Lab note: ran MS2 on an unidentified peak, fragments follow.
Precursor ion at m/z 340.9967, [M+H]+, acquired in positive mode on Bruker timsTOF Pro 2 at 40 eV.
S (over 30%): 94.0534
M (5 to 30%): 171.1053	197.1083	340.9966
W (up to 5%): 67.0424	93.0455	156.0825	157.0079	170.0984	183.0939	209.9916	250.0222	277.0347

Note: [M+H]+ assumed; M = 340.9967 - 1.0073 = 339.9894 Da.
Elemental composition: C13H13BrN2O2S, +3.9 ppm, RDBE 8.
Assign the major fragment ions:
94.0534 C5H6N2+, loss of C8H8BrO2S
93.0455 C5H5N2+, loss of C8H9BrO2S
The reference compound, c1(C)cc(S(=O)(=O)Nc2cccnc2)c(Br)cc1C, has the formula C13H13BrN2O2S.
